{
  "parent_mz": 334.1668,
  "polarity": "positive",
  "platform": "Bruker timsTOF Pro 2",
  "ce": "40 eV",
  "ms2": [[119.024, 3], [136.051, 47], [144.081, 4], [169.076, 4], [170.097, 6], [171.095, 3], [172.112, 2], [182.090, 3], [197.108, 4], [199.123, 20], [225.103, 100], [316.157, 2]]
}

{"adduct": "[M+H]+", "precursor_ion": "C19H20N5O+", "fragments": "225.103 C14H13N2O+; 199.123 C13H15N2+; 197.108 C13H13N2+; 169.076 C11H9N2+; 136.051 C6H6N3O+; 119.024 C6H3N2O+", "formula": "C19H19N5O", "rdbe": "13", "name": "N-(6-aminopyridin-3-yl)-1-(2-methylphenyl)-1H,4H,5H,6H-cyclopenta[c]pyrazole-3-carboxamide", "smiles": "Cc1ccccc1-n1nc(C(=O)Nc2ccc(N)nc2)c2c1CCC2"}
